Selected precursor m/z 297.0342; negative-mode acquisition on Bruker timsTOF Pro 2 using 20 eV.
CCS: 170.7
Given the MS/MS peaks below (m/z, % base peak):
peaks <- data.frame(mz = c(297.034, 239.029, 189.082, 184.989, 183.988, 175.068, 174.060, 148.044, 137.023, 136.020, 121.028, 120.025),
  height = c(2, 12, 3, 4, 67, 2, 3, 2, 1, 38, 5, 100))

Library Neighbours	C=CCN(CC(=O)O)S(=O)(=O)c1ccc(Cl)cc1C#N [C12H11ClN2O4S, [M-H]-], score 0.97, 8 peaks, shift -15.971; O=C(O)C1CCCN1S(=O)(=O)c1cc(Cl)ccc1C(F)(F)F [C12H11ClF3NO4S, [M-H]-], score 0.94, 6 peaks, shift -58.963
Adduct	[M-H]-
Formula	C12H11FN2O4S
Fragments	239.029 C10H8FN2O2S-; 183.988 C7H3FNO2S-; 120.025 C7H3FN-
Smiles	C(C=C)N(CC(=O)O)S(=O)(=O)c1cccc(F)c1C#N
